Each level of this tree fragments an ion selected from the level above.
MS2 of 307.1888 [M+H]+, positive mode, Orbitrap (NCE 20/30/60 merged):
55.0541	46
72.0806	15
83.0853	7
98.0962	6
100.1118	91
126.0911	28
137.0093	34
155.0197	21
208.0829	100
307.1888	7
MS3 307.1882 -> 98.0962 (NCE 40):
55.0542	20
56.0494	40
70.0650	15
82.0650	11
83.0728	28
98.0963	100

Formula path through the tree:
C14H23N6O2+ -(C8H11N5O2)-> C6H12N+
formula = C14H22N6O2
smiles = O=C(Nc1n[nH]nc1C(=O)N1CCCC1)N1CCCCCC1
name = N-[4-(pyrrolidine-1-carbonyl)-1H-1,2,3-triazol-5-yl]azepane-1-carboxamide
